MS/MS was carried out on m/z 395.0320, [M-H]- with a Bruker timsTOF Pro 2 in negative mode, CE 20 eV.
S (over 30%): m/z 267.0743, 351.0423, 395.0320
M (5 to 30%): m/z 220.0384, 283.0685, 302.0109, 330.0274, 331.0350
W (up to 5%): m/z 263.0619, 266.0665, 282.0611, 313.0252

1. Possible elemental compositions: C17H11F3N2O4S (+0.3 ppm), C19H15ClF2O3S (-1.4 ppm), C22H8F4O3 (-4.2 ppm), C13H13ClF3N4O3P (+6.8 ppm), C11H18ClN6O2PS2 (+8.6 ppm); 243 CHNOPSFCl formulas within 10 ppm
2. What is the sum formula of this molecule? C17H11F3N2O4S
3. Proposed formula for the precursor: C17H10F3N2O4S-
4. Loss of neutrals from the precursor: CO2 (carbon dioxide) to 351.0423
5. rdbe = 12
6. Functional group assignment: carboxylic acid, aniline nitrogen, sulfonamide, benzene ring, aryl fluoride
7. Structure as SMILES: O=S(=O)(Nc1ccccc1-c1cc(F)c(F)c(F)c1)c1c[nH]c(C(=O)O)c1
8. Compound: 4-({3',4',5'-trifluoro-[1,1'-biphenyl]-2-yl}sulfamoyl)-1H-pyrrole-2-carboxylic acid
